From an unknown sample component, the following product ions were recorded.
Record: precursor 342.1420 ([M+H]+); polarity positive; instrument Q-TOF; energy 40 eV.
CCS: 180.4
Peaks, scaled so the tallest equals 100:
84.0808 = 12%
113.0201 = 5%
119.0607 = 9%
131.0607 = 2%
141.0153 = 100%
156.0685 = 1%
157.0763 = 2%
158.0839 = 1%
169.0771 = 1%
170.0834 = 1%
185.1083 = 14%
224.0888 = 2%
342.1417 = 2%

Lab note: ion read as [M+H]+, so M = 342.1420 - 1.0073 = 341.1347 Da.
Mass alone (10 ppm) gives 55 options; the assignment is C19H17F2N3O, error +2.2 ppm, RDBE 12.
Candidate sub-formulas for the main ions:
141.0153 C7H3F2O+, loss of C12H15N3
119.0607 C7H7N2+, loss of C12H11F2NO
113.0201 C6H3F2+, loss of C13H15N3O
84.0808 C5H10N+, loss of C14H8F2N2O; tetrahydropyridinium (piperidine type)
Compound: 2-[1-(3,4-difluorobenzoyl)piperidin-2-yl]-1H-1,3-benzodiazole. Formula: C19H17F2N3O. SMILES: O=C(c1ccc(F)c(F)c1)N1CCCCC1c1nc2ccccc2[nH]1.
Note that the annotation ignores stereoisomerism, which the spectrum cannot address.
